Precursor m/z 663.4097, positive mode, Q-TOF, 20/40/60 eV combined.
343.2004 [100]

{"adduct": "[2M+Na]+", "neutral_mass": "320.2100", "formula": "C18H28N2O3", "precursor_ion": "C36H56N4NaO6+", "fragments": "343.2004 C18H28N2NaO3+"}
